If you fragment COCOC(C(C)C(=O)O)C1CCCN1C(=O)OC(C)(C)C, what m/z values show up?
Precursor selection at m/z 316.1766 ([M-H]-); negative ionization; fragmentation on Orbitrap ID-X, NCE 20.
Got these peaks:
# MINOR, up to 5%
216.1232; 210.1488; 75.0081; 41.9980
# INTERMEDIATE, 5 to 30%
254.1389; 180.0657; 154.0865; 136.0761
# DOMINANT, over 30%
316.1754
